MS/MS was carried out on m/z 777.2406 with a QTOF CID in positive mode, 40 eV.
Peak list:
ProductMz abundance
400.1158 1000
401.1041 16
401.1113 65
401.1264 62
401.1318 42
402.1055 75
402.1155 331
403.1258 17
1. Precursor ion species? [2M+Na]+
2. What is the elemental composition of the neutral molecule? C17H20ClN5O3
3. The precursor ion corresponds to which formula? C34H40Cl2N10NaO6+
4. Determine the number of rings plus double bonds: 10
